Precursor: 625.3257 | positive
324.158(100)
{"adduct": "[2M+Na]+", "formula": "C18H23NO3", "rdbe": "8", "instrument": "Bruker timsTOF Pro 2", "collision_energy": "60 eV", "ccs": "254.8"}
